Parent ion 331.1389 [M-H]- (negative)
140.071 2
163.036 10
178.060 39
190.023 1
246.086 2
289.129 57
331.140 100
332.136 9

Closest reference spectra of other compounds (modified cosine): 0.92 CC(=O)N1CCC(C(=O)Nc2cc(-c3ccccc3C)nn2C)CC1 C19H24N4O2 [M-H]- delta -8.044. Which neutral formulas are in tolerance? C14H19F3N4O2 (+0.5 ppm), C12H24F3N2O3P (-4.5 ppm), C13H23F3O6 (+4.5 ppm), C15H28Cl2F2O (-7.1 ppm), C9H26ClN6O3P (-9.3 ppm); 51 CHNOPSFCl formulas within 10 ppm. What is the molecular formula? C14H19F3N4O2. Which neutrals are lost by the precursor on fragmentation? C2H2O (ketene) to 289.129. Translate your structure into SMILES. CC(=O)N1CCC(C)(C(=O)Nc2c(C)c(C(F)(F)F)nn2C)C1. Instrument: Bruker timsTOF Pro 2. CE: stepped 20/40/60 eV. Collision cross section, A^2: 174.8.
